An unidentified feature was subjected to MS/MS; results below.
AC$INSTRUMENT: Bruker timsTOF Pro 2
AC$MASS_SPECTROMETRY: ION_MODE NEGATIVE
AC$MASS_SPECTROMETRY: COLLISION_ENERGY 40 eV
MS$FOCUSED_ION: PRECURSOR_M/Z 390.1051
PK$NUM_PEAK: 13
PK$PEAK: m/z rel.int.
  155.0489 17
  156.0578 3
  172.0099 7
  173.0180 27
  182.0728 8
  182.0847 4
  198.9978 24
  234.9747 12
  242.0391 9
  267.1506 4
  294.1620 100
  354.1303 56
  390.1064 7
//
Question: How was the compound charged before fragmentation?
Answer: [M-H]-
Question: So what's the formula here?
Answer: C19H22ClN3O2S
Question: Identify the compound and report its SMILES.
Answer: O=C(Nc1cccnc1-c1ccc(Cl)s1)N1CCC(C2CCOCC2)C1
